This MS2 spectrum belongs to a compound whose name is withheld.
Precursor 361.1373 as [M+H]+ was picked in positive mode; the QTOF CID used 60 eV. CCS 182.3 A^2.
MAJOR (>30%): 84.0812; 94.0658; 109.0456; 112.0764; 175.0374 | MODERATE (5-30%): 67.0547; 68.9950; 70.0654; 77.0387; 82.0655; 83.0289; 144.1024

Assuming [M+H]+, what neutral mass results? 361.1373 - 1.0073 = 360.1300 Da.
95 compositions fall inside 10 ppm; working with C16H19F3N2O4 (+0.9 ppm; RDBE 7).
Fragment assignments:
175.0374 C8H6F3O+, loss of C8H14N2O3
144.1024 C7H14NO2+, loss of C9H6F3NO2
112.0764 C6H10NO+, loss of C10H10F3NO3
84.0812 C5H10N+, loss of C11H10F3NO4; tetrahydropyridinium (piperidine type)
82.0655 C5H8N+, loss of C11H12F3NO4
77.0387 C6H5+, loss of C10H15F3N2O4; phenyl
70.0654 C4H8N+, loss of C12H12F3NO4
68.9950 CF3+, loss of C15H20N2O4
67.0547 C5H7+, loss of C11H13F3N2O4
Substructures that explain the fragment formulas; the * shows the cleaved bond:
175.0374 *Cc1ccc(OC(F)(F)F)cc1
144.1024 *N1CCC(C(=O)OC)CC1
84.0812 *C1CCN(*)CC1
82.0655 *C1CCN(*)CC1
Spectrum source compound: COC(=O)C1CCN(C(=O)NCc2ccc(OC(F)(F)F)cc2)CC1, C16H19F3N2O4.
